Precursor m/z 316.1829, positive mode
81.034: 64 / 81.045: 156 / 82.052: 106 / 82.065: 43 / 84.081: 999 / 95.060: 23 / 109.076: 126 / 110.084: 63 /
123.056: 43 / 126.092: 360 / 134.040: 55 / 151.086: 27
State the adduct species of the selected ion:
[M+H]+
What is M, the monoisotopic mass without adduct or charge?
315.1747
Provide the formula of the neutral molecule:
C18H22FN3O
Major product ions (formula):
126.092 C7H12NO+; 110.084 C6H10N2+; 109.076 C6H9N2+; 84.081 C5H10N+; 81.034 C5H5O+
In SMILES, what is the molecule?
CC(=O)N(CC1CCCN1Cc1ccc(C#N)cc1F)C1CC1
Instrument:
Bruker timsTOF Pro 2
Collision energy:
60 eV
CCS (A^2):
173.2
